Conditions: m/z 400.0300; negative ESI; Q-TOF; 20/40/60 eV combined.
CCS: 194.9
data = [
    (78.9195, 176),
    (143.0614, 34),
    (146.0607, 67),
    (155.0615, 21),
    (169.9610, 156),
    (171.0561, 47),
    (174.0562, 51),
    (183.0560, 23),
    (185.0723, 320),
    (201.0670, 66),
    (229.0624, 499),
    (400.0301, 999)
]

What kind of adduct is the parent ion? [M-H]-
Monoisotopic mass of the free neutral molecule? 401.0375
Best-matching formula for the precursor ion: C18H15BrN3O3-
Major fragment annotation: 229.0624 C12H9N2O3-, 201.0670 C11H9N2O2-, 185.0723 C11H9N2O-, 174.0562 C10H8NO2-, 171.0561 C10H7N2O-, 169.9610 C6H5BrN-, 146.0607 C9H8NO-, 78.9195 Br-
What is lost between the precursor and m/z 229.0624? C6H6BrN
Hallmark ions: 78.9195 = bromide
Chemical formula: C18H16BrN3O3
Predicted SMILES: c1cc(NC(=O)CNC(=O)c2ccc3c(c2)CCC(=O)N3)ccc1Br
